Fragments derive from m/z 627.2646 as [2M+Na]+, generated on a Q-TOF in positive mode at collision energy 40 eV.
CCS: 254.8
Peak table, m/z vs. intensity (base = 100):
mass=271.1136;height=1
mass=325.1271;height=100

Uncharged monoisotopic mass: 302.1379
Suggest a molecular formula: C15H18N4O3
Give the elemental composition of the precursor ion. C30H36N8NaO6+
